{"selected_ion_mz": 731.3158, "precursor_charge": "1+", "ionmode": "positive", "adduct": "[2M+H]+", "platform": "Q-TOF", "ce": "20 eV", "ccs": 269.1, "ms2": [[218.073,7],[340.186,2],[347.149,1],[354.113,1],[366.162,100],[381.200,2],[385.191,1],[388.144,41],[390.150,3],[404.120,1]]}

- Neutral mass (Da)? 365.1540
- Proposed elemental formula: C21H20FN3O2
- Which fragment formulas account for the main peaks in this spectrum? 218.073 C11H9FN3O+
- Structural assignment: O=C(NCC1CCOC1c1ccccc1)c1cc(-c2ccc(F)cc2)[nH]n1
